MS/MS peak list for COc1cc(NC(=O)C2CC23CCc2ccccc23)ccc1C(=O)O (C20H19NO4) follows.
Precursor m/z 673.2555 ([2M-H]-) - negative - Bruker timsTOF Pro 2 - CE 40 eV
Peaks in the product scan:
115.054 = 6.1 | 122.062 = 6.5 | 166.049 = 6.4 | 220.064 = 2.5 | 292.133 = 10.2 | 336.123 = 100.0
CCS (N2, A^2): 273.4
